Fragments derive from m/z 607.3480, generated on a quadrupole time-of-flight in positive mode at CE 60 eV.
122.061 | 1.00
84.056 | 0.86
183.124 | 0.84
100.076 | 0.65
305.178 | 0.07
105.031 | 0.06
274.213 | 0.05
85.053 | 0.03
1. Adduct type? [2M+H]+
2. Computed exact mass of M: 303.1695
3. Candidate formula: C15H21N5O2
4. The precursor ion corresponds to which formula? C30H43N10O4+
5. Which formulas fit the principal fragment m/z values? 183.124 C8H15N4O+, 122.061 C7H8NO+, 100.076 C5H10NO+, 84.056 C3H6N3+
6. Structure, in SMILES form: COC1CC(c2nncn2C)N(C(=O)c2[nH]c(C)cc2C)C1
